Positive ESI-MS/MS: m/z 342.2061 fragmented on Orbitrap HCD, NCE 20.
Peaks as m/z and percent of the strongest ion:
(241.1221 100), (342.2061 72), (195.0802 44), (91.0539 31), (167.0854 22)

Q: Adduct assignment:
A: [M+H]+
Q: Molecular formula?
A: C21H27NO3
Q: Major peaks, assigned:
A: 241.1221 C16H17O2+, 195.0802 C14H11O+, 91.0539 C7H7+
Q: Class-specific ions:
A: 91.0539 = benzyl/tropylium
Q: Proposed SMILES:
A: CCOc1cccc(CNCC2CCCO2)c1OCc1ccccc1
